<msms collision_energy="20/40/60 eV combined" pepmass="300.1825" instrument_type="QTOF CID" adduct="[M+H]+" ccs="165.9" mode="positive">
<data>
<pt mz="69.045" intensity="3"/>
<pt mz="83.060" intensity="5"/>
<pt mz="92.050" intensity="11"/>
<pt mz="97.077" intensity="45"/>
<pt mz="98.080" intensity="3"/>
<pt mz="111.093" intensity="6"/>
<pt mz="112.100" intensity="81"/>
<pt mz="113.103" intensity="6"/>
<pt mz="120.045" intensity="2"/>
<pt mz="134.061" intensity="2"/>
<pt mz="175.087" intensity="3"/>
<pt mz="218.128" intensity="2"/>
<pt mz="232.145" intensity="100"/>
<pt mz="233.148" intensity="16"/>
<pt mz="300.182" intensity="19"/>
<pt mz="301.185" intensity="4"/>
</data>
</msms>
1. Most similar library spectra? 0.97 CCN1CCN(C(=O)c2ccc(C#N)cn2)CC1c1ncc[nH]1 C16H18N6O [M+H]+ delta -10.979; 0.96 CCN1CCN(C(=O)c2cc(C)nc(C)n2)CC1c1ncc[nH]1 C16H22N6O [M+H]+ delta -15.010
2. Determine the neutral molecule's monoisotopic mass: 299.1746
3. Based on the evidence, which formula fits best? C16H21N5O
4. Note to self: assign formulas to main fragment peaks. 232.145 C13H18N3O+, 112.100 C6H12N2+, 111.093 C6H11N2+, 97.077 C5H9N2+, 92.050 C6H6N+, 83.060 C4H7N2+
5. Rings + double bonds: 9
6. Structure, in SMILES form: C1CN(CC)C(c2ncc[nH]2)CN1C(=O)c1ncccc1C
7. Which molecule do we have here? 1-ethyl-2-(1H-imidazol-2-yl)-4-(3-methylpyridine-2-carbonyl)piperazine
